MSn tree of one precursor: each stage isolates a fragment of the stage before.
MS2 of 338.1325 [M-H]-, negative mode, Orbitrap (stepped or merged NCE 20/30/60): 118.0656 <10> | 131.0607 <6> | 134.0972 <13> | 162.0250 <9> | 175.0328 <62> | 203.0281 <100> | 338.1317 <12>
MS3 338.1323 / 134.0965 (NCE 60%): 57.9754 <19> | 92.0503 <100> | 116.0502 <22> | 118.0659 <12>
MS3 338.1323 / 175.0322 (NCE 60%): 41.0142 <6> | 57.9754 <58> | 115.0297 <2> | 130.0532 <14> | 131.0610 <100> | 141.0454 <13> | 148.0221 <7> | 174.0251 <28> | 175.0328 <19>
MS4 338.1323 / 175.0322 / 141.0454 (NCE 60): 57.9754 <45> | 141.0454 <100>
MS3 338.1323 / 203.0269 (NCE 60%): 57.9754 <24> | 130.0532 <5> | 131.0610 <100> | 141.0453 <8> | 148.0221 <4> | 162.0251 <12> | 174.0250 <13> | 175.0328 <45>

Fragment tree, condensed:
C19H20N3OS-, minus C10H8N2OS gives C9H12N-
C19H20N3OS-, minus C10H13NO gives C9H7N2S-, minus H2S gives C9H5N2-
C19H20N3OS-, minus C9H13N gives C10H7N2OS-
1. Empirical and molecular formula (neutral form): C19H21N3OS
2. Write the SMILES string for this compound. Cc1cccc2[nH]c(SCC(=O)N(c3ccccc3)C(C)C)nc12
